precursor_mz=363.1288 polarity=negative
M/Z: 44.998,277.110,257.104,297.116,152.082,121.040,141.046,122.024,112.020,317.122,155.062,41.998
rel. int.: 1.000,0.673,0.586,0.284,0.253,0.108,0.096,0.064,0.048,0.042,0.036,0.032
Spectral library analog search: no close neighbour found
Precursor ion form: [M+HCOO]-
Formula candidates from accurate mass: C8H23FN6O2S2 (-0.6 ppm), C13H17F3N4O2 (+0.7 ppm), C10H19ClN8O2 (-4.3 ppm), C16H16F2N4O (+4.3 ppm); 23 CHNOPSFCl formulas within 5 ppm
Which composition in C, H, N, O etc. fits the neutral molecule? C13H17F3N4O2
2D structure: CC(C(=O)N1CC(C(N)=O)C(C(F)(F)F)C1)c1cnn(C)c1
Which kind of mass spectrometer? Orbitrap ID-X
Which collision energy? NCE 20%
